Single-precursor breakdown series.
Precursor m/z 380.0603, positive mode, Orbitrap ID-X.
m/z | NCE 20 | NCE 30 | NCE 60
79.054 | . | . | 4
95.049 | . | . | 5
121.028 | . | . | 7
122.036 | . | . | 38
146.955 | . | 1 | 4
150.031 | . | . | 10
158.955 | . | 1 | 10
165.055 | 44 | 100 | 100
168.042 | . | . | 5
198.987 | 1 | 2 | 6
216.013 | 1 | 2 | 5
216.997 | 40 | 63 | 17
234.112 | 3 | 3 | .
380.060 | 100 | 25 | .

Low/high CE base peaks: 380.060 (C16H19BrN3O3+) / 165.055 (C9H9O3+).
Q: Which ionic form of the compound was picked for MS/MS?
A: [M+H]+
Q: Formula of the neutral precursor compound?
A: C16H18BrN3O3
Q: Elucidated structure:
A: COc1cccc(C(=O)N2CC(Cn3cc(Br)cn3)C2)c1OC
